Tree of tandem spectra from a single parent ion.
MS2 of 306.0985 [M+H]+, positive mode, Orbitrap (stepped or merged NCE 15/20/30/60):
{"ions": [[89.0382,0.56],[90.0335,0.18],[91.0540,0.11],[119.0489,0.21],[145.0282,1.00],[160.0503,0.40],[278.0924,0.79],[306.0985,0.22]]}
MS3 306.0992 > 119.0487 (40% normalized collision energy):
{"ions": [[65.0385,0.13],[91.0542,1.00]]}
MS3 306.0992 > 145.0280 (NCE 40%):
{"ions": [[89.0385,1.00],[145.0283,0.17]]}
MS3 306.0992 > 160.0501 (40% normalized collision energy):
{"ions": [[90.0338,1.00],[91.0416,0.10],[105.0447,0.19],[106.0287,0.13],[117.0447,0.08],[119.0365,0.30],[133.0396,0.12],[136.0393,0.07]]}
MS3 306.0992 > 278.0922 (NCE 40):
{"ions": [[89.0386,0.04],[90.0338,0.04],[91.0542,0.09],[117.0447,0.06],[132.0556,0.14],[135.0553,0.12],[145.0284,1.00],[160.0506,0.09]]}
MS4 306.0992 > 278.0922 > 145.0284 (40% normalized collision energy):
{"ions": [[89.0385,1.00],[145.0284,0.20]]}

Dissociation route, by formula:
C16H12N5O2+ -(C8H5N5O)-> C8H7O+
C16H12N5O2+ -(C7H7N5)-> C9H5O2+
C16H12N5O2+ -(N2)-> C16H12N3O2+ -(C7H7N3)-> C9H5O2+
Question: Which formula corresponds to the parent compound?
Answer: C16H11N5O2
Question: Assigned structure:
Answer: c1(C(=O)Nc2cccc(-c3nn[nH]n3)c2)cc2ccccc2o1
